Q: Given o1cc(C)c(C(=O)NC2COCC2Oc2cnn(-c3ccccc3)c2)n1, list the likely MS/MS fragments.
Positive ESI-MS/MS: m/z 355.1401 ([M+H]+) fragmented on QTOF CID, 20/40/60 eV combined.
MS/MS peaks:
77.0388	19	C6H5+
104.0503	29
106.0659	19
110.0244	38	C5H4NO2+
173.0715	11	C10H9N2O+
199.0872	18	C12H11N2O+
229.0976	29	C13H13N2O2+
355.1408	100	C18H19N4O4+
CCS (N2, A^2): 179.8
